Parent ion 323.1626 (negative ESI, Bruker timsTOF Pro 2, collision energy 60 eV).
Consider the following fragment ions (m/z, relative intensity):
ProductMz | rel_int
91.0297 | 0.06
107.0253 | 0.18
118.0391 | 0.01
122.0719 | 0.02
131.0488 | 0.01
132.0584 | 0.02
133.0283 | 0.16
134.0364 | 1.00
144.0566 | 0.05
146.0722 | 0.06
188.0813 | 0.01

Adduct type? [M-H]-
Which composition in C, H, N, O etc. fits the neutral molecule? C17H20N6O
Give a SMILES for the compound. CCc1cc(N2CCC(n3c(=O)[nH]c4cccnc43)CC2)ncn1
